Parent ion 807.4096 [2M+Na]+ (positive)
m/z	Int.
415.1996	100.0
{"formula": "C24H28N2O3", "fragments": "415.1996 C24H28N2NaO3+", "instrument": "Bruker timsTOF Pro 2", "collision_energy": "40 eV"}
